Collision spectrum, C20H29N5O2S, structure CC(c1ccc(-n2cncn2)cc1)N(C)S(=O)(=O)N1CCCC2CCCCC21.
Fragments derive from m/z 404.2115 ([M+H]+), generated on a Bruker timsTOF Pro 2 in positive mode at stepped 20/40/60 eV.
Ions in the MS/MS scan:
S [> 30 %]	404.212	187.099	174.103	172.088
M [5–30 %]	233.132	96.081	145.072	81.070
CCS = 209.0
